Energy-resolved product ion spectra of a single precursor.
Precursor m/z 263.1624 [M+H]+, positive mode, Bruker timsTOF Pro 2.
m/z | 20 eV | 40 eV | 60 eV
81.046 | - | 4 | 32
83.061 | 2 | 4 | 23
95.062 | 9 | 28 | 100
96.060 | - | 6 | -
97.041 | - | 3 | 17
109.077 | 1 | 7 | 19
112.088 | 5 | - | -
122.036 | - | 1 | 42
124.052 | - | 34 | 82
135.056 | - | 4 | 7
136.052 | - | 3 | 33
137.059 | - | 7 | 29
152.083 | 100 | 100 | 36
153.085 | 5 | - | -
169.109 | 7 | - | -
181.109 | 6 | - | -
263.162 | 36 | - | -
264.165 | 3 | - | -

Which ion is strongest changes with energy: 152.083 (C7H10N3O+) at the low end, 95.062 (C5H7N2+) at the high end.
Fragments	152.083 C7H10N3O+; 136.052 C6H6N3O+; 124.052 C5H6N3O+; 122.036 C5H4N3O+; 109.077 C6H9N2+; 95.062 C5H7N2+; 83.061 C4H7N2+; 81.046 C4H5N2+
Formula	C12H18N6O
Smiles	c1(CC)nn(C)cc1NC(=O)NCc1c[nH]nc1C
